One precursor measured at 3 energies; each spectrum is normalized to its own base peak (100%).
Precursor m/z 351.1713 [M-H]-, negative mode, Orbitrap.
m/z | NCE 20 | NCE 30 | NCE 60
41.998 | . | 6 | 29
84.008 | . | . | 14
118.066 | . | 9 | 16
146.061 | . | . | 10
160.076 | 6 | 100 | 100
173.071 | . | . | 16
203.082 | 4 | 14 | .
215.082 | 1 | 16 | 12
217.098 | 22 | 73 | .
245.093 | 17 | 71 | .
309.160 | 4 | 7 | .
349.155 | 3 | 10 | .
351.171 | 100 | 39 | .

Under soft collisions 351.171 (C21H23N2O3-) leads; under hard collisions 160.076 (C10H10NO-) leads.
- Which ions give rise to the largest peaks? 245.093 C13H13N2O3-; 217.098 C12H13N2O2-; 215.082 C12H11N2O2-; 203.082 C11H11N2O2-; 173.071 C10H9N2O-; 160.076 C10H10NO-; 146.061 C9H8NO-; 118.066 C8H8N-
- Determine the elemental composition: C21H24N2O3
- Structure, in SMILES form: CC(=O)N1CCc2cc(C(=O)NCC(O)c3cc(C)cc(C)c3)ccc21
